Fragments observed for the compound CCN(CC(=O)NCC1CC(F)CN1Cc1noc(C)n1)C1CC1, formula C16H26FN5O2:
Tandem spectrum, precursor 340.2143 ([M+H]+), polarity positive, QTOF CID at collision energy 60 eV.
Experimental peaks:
68.050 (50) [C4H6N+]
70.065 (201) [C4H8N+]
80.050 (90) [C5H6N+]
81.058 (45)
82.065 (74) [C5H8N+]
88.056 (42) [C4H7FN+]
94.065 (142) [C6H8N+]
96.081 (150) [C6H10N+]
98.097 (999) [C6H12N+]
102.071 (93) [C5H9FN+]
114.072 (147) [C6H9FN+]
116.087 (121) [C6H11FN+]
